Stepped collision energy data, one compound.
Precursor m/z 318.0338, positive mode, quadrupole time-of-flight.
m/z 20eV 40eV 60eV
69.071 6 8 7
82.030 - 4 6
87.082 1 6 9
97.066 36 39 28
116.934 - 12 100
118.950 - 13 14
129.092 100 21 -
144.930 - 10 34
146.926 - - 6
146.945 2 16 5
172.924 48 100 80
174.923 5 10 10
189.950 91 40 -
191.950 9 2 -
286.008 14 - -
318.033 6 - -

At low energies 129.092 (C7H13O2+) dominates the spectrum; 116.934 (C3H2Br+) does so at high energies.
Q: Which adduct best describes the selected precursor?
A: [M+H]+
Q: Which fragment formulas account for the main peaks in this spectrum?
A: 286.008 C11H13BrNO3+; 189.950 C5H5BrNO2+; 172.924 C5H2BrO2+; 146.945 C4H4BrO+; 144.930 C4H2BrO+; 129.092 C7H13O2+; 118.950 C3H4Br+; 116.934 C3H2Br+
Q: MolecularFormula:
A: C12H16BrNO4
Q: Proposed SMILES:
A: C(=O)(NC(C)(C)CCC(=O)OC)c1coc(Br)c1
